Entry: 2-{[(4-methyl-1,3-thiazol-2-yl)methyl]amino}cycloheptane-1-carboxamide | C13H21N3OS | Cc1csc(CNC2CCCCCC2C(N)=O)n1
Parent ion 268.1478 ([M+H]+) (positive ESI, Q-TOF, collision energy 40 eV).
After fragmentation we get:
large: 95.0861 [C7H11+] / 100.0221 [C4H6NS+] / 112.0221 [C5H6NS+]
medium: 72.0036 / 123.0808 [C8H11O+] / 124.1127 [C8H14N+] / 140.1074 [C8H14NO+] / 152.1076 [C9H14NO+]
